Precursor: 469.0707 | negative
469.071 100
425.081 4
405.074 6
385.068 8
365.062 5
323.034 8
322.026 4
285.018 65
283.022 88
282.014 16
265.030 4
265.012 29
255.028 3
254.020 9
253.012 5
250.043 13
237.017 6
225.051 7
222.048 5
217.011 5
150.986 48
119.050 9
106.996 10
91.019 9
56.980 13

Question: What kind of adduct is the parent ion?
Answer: [M-H]-
Question: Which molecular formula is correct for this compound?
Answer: C25H17F3O4S
Question: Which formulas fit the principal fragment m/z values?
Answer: 285.018 C19H6FS-, 119.050 C8H7O-, 91.019 C6H3O-
Question: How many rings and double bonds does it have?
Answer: 16
Question: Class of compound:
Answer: Cinnamic acids and derivatives / Cinnamic acids
Question: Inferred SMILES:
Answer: O(c1ccc(C=CC(=O)O)cc1)c1c(-c2ccc(F)cc2C(C)(F)F)sc2cc(O)ccc12
Question: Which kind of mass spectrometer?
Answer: Orbitrap ID-X, MSn scans merged into one pseudo-MS2
Question: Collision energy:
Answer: stepped or merged NCE 20/40/45/60
